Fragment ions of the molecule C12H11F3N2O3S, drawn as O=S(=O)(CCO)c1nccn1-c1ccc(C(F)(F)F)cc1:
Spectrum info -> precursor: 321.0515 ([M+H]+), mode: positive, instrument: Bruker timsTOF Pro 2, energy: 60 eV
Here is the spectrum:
dominant (over 30%) | 117.0577; 145.0264 [C7H4F3+]; 166.0469; 172.0373; 185.0445; 191.0423; 200.0326; 213.0644 [C10H8F3N2+]
intermediate (5 to 30%) | 104.0502; 142.0532; 146.0346 [C7H5F3+]; 152.0308; 159.0420; 162.0254; 164.0311; 184.0379
